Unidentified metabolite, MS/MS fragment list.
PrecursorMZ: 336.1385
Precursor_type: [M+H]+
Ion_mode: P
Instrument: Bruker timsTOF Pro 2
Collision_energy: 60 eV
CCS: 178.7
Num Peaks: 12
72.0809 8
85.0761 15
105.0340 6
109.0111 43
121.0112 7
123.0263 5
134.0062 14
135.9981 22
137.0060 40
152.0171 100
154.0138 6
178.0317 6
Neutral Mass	335.1304
Precursor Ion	C16H22N3O3S+
Fragments	152.0171 C7H6NOS+; 137.0060 C7H5OS+; 134.0062 C7H4NS+; 109.0111 C6H5S+; 85.0761 C4H9N2+
Diagnostic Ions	105.0340 = benzoyl
Formula	C16H21N3O3S
Rdbe	8
Groups	amide; lactam; thioether; benzene ring; piperazine
Name	2-{[2-(3-oxopiperazine-1-carbonyl)phenyl]sulfanyl}-N-(propan-2-yl)acetamide
Smiles	N1CCN(C(=O)c2ccccc2SCC(=O)NC(C)C)CC1=O
